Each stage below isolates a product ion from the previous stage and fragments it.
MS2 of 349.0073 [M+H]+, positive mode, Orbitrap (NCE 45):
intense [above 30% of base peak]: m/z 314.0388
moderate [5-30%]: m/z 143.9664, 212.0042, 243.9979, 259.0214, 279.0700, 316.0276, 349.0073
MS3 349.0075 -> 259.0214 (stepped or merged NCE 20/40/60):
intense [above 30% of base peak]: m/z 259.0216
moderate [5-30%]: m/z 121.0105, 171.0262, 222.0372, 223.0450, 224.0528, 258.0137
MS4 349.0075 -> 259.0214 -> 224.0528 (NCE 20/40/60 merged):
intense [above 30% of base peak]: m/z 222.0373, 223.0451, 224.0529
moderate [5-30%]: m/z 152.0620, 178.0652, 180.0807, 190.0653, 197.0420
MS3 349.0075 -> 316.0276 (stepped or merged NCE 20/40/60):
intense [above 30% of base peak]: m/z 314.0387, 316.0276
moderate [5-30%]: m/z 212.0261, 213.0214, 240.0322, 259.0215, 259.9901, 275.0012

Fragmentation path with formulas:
C15H11Cl2N4S+ -(HS)-> C15H10Cl2N4+
{"formula": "C15H10Cl2N4S", "smiles": "c1(C2=NCc3nnc(C)n3-c3sc(Cl)cc32)ccccc1Cl"}
